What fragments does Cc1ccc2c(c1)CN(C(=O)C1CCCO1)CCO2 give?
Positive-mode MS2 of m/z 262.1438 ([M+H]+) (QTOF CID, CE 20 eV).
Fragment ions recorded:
71.0500 = 0.02
140.0712 = 0.05
142.0869 = 1.00
164.1080 = 0.10
262.1446 = 0.12
Collision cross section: 157.4
